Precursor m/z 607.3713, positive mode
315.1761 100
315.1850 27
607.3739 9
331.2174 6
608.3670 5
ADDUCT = [2M+Na]+
FORMULA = C15H24N4O2
PRECURSOR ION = C30H48N8NaO4+
INSTRUMENT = Bruker timsTOF Pro 2
COLLISION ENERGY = 20 eV
CCS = 256.4
